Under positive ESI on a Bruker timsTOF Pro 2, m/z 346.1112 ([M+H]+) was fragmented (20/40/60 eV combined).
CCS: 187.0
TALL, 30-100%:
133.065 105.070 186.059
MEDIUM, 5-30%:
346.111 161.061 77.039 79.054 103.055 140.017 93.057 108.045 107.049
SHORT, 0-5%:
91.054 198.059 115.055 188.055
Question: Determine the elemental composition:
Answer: C18H19NO4S
Question: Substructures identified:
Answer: amide, benzene ring
Question: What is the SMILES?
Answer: C1(C(=O)Nc2ccc(S(=O)(=O)CC)cc2)COc2ccccc2C1
Question: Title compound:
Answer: N-[4-(ethanesulfonyl)phenyl]-3,4-dihydro-2H-1-benzopyran-3-carboxamide
